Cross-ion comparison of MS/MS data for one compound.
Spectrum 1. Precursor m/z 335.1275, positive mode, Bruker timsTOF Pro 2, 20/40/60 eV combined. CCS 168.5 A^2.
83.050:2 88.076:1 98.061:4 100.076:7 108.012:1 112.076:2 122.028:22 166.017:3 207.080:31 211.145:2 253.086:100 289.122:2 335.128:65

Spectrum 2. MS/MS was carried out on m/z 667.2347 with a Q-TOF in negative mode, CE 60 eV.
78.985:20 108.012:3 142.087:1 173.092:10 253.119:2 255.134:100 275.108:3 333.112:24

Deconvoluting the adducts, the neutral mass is 334.1202 from 335.1275 as [M+H]+, 334.1210 from 667.2347 as [2M-H]-.
{"formula": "C13H22N2O6S", "fragments": "from the [2M-H]- precursor, 333.112 C13H21N2O6S-, 255.134 C12H19N2O4-, 173.092 C7H13N2O3-, 78.985 CH3O2S-", "smiles": "CS(=O)(=O)N(CC(=O)O)CC1CN(C(=O)CC2CC2)CCO1"}
